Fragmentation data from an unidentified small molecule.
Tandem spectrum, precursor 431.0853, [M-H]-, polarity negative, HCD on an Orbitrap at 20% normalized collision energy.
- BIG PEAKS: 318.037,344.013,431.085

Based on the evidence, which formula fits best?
C21H21ClN2O4S
Give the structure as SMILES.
O=C(CS(=O)(=O)c1cn(Cc2ccc(Cl)cc2)c2ccccc12)N1CCOCC1
